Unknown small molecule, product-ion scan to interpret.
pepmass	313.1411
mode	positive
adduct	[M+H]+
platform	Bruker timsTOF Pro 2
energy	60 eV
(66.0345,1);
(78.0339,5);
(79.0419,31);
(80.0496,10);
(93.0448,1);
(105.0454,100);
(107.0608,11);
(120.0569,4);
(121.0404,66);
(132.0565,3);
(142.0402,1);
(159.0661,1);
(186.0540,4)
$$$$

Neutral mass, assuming [M+H]+: 313.1411 - 1.0073 = 312.1338 Da.
Searched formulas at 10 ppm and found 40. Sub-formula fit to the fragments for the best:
C15H16N6O2 +1.1 ppm, 100%
C15H24N2OS2 +2.6 ppm, 99%
C10H17ClN10 +3.9 ppm, 99%
C14H20N2O6 +5.4 ppm, 98%
The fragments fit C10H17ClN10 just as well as C15H16N6O2, but the true formula is C15H16N6O2 (+1.1 ppm, RDBE 11).
Peak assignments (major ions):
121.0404 C6H5N2O+, loss of C9H12N4O
107.0608 C6H7N2+, loss of C9H10N4O2
105.0454 C6H5N2+, loss of C9H12N4O2
80.0496 C5H6N+, loss of C10H11N5O2
79.0419 C5H5N+, loss of C10H12N5O2
Here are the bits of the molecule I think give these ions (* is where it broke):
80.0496 *c1ccncc1
79.0419 *c1ccncc1
Note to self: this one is CCC1(Cn2cc(-c3nc(-c4ccncc4)no3)nn2)COC1, C15H16N6O2.
